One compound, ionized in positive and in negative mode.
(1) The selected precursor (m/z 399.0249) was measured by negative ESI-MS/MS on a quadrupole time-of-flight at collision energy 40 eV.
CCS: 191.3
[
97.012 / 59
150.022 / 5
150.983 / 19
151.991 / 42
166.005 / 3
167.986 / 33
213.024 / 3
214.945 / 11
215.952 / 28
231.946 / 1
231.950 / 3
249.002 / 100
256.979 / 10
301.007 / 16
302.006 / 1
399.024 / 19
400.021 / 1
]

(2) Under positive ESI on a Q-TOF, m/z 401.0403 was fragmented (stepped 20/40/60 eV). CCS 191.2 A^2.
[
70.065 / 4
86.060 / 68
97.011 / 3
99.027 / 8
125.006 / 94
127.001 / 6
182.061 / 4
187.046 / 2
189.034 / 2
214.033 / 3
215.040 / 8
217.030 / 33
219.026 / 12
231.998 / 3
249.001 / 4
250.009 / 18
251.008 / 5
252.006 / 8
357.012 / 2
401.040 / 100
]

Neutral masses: 400.0322 from 399.0249 as [M-H]-, 400.0330 from 401.0403 as [M+H]+.
{"formula": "C16H17ClN2O4S2", "fragments": "from the [M-H]- precursor, 301.007 C11H10ClN2O4S-; 215.952 C7H3ClNO3S-; 214.945 C7H2ClNO3S-; 151.991 C7H3ClNO-; 97.012 C5H5S-", "smiles": "Cc1ccc(C(=O)Nc2ccc(Cl)c(S(=O)(=O)N3CCOCC3)c2)s1"}
